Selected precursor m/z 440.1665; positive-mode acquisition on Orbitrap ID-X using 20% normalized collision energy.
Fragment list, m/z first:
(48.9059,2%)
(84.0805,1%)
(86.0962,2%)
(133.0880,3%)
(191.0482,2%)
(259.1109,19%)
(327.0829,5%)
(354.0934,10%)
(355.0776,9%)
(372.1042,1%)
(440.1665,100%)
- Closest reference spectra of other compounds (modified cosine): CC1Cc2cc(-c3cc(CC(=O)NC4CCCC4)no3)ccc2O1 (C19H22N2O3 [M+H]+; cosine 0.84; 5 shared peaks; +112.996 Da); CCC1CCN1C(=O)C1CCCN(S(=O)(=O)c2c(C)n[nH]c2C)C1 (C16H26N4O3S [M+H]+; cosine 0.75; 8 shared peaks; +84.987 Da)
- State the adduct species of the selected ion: [M+H]+
- Formula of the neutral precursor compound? C20H29N3O4S2
- Elucidated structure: O=C(NC1CCCC1)C1CCN(S(=O)(=O)c2cc(C(=O)N3CCCC3)cs2)CC1
- What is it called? N-CYCLOPENTYL-1-{[4-(PYRROLIDINE-1-CARBONYL)THIOPHEN-2-YL]SULFONYL}PIPERIDINE-4-CARBOXAMIDE
